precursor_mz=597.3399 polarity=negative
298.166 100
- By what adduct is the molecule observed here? [2M-H]-
- Formula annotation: C15H25NO5
- Which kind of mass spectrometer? Bruker timsTOF Pro 2
- Energy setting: 20 eV
- CCS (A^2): 246.8
